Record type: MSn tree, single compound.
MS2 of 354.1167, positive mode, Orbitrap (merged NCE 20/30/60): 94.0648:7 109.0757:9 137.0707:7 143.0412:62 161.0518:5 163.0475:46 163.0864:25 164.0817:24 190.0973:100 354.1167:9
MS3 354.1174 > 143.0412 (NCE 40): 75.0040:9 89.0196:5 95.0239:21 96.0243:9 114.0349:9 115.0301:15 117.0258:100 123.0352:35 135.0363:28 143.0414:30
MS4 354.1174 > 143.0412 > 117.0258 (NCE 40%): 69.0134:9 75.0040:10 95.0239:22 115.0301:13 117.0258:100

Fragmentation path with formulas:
C15H15F3N5O2+ -(C9H10FN3O2)-> C6H5F2N2+ -(C2H2)-> C4H3F2N2+
Question: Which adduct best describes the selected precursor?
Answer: [M+H]+
Question: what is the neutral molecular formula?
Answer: C15H14F3N5O2
Question: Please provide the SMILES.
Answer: Cc1ccc(-c2noc(C(C)n3ccc(C(F)(F)F)n3)n2)c(=O)n1C
